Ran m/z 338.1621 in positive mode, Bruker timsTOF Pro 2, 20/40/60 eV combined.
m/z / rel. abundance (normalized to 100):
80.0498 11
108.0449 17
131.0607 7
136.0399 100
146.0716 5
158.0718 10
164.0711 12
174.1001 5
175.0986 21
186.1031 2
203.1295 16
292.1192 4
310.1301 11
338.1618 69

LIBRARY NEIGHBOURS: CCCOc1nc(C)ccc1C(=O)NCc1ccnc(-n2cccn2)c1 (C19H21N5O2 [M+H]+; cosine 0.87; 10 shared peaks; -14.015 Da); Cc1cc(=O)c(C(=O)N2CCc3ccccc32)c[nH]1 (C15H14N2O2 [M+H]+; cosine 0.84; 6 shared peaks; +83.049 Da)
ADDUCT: [M+H]+
CANDIDATE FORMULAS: C17H24ClN3O2 (-2.6 ppm), C18H19N5O2 (+2.8 ppm), C14H27NO6S (-3.2 ppm), C15H23N5O2S (-7.2 ppm), C11H24FN7S2 (+8.8 ppm); 36 CHNOPSFCl formulas within 10 ppm
FORMULA: C18H19N5O2
RDBE: 12
SMILES: CCOc1nc(C)ccc1C(=O)NCc1ccnc(-n2cccn2)c1
